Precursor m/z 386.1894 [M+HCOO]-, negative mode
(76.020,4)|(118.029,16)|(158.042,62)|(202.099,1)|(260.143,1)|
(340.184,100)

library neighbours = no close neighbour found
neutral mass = 341.1915
candidate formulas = C17H25F2N3O2 (-0.8 ppm), C20H24FN3O (+2.5 ppm), C19H29ClFNO (-2.9 ppm), C20H27N3S (-4.0 ppm), C19H32ClNS (-9.4 ppm); 30 CHNOPSFCl formulas within 10 ppm
formula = C17H25F2N3O2
fragments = 340.184 C17H24F2N3O2-; 158.042 C7H6F2NO-; 118.029 C7H4NO-
rdbe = 6
smiles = CC1(C)CC(NC(=O)c2ccc(OCC(F)F)nc2)CC(C)(C)N1
instrument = Bruker timsTOF Pro 2
collision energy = 40 eV
ccs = 200.7
